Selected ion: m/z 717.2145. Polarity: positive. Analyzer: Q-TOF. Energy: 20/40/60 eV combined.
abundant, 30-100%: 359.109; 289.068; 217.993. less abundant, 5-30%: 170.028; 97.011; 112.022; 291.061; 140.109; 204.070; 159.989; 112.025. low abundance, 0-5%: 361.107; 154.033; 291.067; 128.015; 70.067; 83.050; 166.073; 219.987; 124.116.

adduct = [2M+H]+
neutral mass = 358.1021
formula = C15H22N2O4S2
groups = amide; sulfonamide; thiophene
smiles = CC(=O)NCc1ccc(S(=O)(=O)N(CC2CCOC2)C2CC2)s1
